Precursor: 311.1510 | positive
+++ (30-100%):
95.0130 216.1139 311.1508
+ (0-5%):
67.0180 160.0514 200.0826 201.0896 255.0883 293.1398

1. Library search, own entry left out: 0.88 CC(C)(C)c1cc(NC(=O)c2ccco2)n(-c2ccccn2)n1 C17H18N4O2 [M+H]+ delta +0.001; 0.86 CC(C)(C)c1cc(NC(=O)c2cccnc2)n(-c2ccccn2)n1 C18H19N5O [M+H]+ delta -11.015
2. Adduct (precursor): [M+H]+
3. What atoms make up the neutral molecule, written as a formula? C17H18N4O2
4. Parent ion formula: C17H19N4O2+
5. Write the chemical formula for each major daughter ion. 216.1139 C12H14N3O+, 95.0130 C5H3O2+
6. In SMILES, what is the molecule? CC(C)(C)c1cc(NC(=O)c2ccoc2)n(-c2ccccn2)n1
7. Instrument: Bruker timsTOF Pro 2
8. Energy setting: stepped 20/40/60 eV
9. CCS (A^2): 176.5
